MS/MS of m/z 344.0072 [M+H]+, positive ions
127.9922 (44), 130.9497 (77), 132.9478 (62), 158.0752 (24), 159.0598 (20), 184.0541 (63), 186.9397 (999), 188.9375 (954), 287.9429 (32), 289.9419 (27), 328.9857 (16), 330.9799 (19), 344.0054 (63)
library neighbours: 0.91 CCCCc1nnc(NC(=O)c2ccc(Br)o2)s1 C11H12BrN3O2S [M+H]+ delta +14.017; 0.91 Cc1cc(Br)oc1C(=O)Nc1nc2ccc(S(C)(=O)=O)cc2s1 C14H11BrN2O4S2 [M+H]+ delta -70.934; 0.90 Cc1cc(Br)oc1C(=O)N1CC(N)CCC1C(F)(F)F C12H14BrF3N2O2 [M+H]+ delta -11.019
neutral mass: 342.9990
formula: C12H14BrN3O2S
neutral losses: C4H8 (butene) to 287.9429
name: 5-bromo-N-(5-tert-butyl-1,3,4-thiadiazol-2-yl)-3-methylfuran-2-carboxamide
smiles: CC(C)(C)c1nnc(NC(=O)c2oc(Br)cc2C)s1
instrument: Bruker timsTOF Pro 2
collision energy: 40 eV
ccs: 172.5
